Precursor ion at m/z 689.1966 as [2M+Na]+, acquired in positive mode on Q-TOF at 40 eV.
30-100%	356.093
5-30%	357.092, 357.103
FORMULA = C17H19NO4S
PRECURSOR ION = C34H38N2NaO8S2+
FRAGMENTS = 356.093 C17H19NNaO4S+
RDBE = 9
